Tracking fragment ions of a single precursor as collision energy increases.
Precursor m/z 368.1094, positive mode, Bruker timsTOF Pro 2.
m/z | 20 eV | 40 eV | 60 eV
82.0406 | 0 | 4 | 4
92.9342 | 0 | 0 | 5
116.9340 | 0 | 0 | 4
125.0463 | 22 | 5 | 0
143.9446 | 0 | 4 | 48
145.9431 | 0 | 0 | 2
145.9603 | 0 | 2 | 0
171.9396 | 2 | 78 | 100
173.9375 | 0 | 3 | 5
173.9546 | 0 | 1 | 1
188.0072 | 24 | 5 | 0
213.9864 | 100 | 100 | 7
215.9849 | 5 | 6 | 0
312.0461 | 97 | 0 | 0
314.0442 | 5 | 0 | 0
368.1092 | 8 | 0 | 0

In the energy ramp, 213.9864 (C8H9BrNO+) starts as the base peak and 171.9396 (C5H3BrNO+) ends as it.
{"adduct": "[M+H]+", "fragments": "312.0461 C11H15BrN5O+, 213.9864 C8H9BrNO+, 188.0072 C7H11BrN+, 171.9396 C5H3BrNO+, 143.9446 C4H3BrN+, 125.0463 C4H5N4O+", "formula": "C15H22BrN5O", "smiles": "CC(C)n1cc(Br)cc1C(=O)NCc1ncnn1C(C)(C)C", "name": "4-bromo-N-[(1-tert-butyl-1H-1,2,4-triazol-5-yl)methyl]-1-(propan-2-yl)-1H-pyrrole-2-carboxamide"}
